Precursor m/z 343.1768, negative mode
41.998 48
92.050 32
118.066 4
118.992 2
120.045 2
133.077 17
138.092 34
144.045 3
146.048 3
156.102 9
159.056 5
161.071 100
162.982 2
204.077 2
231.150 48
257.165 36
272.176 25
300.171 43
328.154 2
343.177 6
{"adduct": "[M-H]-", "candidate_formulas": "C10H28N6O5S (-0.3 ppm), C18H24N4O3 (-2.2 ppm), C9H26FN8O3P (-2.5 ppm), C18H27ClF2N2 (+2.9 ppm), C11H24N10OS (-4.2 ppm); 24 CHNOPSFCl formulas within 5 ppm", "formula": "C18H24N4O3", "diagnostic_ions": "41.998 = cyanate", "rdbe": "9", "smiles": "CC1(c2cccc(NC(=O)CCC3CCNCC3)c2)NC(=O)NC1=O", "instrument": "Orbitrap ID-X", "collision_energy": "NCE 45"}
